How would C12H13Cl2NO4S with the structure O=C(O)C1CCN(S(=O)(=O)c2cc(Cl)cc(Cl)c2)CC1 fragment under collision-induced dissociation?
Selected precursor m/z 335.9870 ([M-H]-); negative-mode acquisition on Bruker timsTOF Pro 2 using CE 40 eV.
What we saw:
63.9625:6.4% O2S-
64.9694:4.6% HO2S-
144.9614:83.1% C6H3Cl2-
159.9722:38.5%
208.9239:100.0% C6H3Cl2O2S-
223.9347:57.2% C6H4Cl2NO2S-
228.0350:5.7%
291.9991:17.0% C11H12Cl2NO2S-
